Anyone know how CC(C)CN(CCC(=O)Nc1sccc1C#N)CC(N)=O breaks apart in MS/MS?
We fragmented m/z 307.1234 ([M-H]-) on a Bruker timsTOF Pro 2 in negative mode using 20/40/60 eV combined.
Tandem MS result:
123.002 [100]; 307.124 [81]; 95.992 [26]; 121.995 [9]; 89.015 [6]; 177.012 [6]; 129.103 [3]
Ion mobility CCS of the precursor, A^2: 168.9
